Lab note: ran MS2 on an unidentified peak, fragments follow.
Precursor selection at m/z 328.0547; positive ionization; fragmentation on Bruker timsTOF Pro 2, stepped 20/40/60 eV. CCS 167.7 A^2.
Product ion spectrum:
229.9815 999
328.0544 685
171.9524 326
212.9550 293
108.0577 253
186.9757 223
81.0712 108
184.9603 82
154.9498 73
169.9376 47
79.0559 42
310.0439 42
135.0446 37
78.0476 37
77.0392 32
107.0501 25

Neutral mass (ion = [M+H]+): 328.0547 - 1.0073 = 327.0474 Da.
Allowing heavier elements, C14H18BrNO3 fits at +1.3 ppm (RDBE 6).
Working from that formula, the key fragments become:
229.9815 C8H9BrNO2+, loss of C6H10O
212.9550 C8H6BrO2+, loss of C6H13NO
186.9757 C7H8BrO+, loss of C7H11NO2
184.9603 C7H6BrO+, loss of C7H13NO2
171.9524 C6H5BrO+, loss of C8H14NO2
169.9376 C6H3BrO+, loss of C8H16NO2
154.9498 C6H4Br+, loss of C8H15NO3
108.0577 C7H8O+, loss of C7H11BrNO2
81.0712 C6H9+, loss of C8H10BrNO3
Product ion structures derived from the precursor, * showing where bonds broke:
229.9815 *NC(=O)c1cc(OC)ccc1Br
212.9550 *C(=O)c1cc(OC)ccc1Br
186.9757 *c1cc(OC)ccc1Br
184.9603 *c1cc(OC)ccc1Br
Pretty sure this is COc1ccc(Br)c(C(=O)NC2CCC(O)CC2)c1 - formula checks out as C14H18BrNO3.
